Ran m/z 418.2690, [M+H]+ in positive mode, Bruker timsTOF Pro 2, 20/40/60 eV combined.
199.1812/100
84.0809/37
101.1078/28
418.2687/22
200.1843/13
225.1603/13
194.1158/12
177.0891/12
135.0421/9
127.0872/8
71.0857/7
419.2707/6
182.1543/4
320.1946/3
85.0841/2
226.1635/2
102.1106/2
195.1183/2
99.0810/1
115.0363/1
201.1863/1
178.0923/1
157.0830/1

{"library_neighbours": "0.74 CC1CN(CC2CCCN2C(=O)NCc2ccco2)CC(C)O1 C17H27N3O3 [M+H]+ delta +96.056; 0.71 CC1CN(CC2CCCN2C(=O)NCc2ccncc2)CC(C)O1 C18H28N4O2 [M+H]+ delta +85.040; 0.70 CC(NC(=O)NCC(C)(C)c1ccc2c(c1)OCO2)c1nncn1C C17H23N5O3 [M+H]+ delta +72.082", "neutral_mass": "417.2603", "formula": "C21H34F3N3O2", "diagnostic_ions": "84.0809 = tetrahydropyridinium (piperidine type)", "groups": "amide, urea, piperidine, trifluoromethyl", "smiles": "C1CC(NC(=O)NC23CCC(C(F)(F)F)(CC2)CC3)CCN1C(=O)C(CC)CC"}
